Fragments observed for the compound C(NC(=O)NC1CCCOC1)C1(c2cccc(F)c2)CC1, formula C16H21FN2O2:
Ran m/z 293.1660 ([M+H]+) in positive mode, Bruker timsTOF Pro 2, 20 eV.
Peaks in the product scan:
85.0648, 19 [C5H9O+]
102.0916, 100 [C5H12NO+]
145.0976, 3 [C6H13N2O2+]
149.0766, 3 [C10H10F+]
166.1031, 17 [C10H13FN+]
293.1665, 39 [C16H22FN2O2+]
Ion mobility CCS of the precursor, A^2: 163.6
